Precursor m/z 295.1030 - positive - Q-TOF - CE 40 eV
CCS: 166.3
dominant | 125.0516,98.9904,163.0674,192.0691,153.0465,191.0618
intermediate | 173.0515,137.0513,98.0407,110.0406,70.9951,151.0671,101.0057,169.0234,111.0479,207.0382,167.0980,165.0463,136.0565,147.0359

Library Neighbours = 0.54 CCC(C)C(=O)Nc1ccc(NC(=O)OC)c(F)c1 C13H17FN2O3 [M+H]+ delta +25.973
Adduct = [M+H]+
Formula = C13H15FN4OS
Fragments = 163.0674 C9H8FN2+; 153.0465 C7H6FN2O+; 137.0513 C7H6FN2+; 125.0516 C6H6FN2+; 110.0406 C6H5FN+
Smiles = Cc1nnsc1C(=O)Nc1ccc(F)cc1NC(C)C
